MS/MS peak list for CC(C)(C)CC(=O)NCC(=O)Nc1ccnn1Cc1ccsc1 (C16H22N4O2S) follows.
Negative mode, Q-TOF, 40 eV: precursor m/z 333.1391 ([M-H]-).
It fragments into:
81.0322, 7; 82.0405, 15; 108.0199, 9; 139.0622, 11; 144.0566, 8; 152.0178, 6; 154.0873, 7; 176.0284, 2; 178.0442, 49; 235.0657, 100.
Ion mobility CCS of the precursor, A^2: 198.0
